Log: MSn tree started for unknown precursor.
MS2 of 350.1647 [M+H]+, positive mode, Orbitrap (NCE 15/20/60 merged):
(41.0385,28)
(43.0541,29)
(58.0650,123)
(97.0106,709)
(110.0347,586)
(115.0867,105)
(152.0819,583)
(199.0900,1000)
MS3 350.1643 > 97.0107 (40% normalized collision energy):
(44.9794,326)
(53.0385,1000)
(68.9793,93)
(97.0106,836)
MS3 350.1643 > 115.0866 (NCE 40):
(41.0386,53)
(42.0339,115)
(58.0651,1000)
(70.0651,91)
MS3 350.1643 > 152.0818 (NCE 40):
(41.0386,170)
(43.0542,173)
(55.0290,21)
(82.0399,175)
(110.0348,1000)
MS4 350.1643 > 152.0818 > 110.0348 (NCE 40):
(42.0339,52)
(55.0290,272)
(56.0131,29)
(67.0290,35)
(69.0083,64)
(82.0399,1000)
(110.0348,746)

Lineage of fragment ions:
C16H24N5O2S+ -(C11H19N5O2)-> C5H5S+
C16H24N5O2S+ -(C11H13N3OS)-> C5H11N2O+
C16H24N5O2S+ -(C9H14N2OS)-> C7H10N3O+ -(C3H6)-> C4H4N3O+
1. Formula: C16H23N5O2S
2. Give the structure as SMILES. CCCn1nccc1NC(=O)NC(CC)C(=O)NCc1cccs1
